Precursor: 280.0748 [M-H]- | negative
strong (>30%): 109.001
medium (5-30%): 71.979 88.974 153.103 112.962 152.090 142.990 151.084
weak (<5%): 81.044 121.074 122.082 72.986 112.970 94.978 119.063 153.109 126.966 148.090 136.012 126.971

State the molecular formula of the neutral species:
C10H14F3N3OS
Structure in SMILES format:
C1CCC(C)(CO)C1Nc1nnc(C(F)(F)F)s1
Instrument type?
Bruker timsTOF Pro 2
CE:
60 eV
CCS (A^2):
165.9
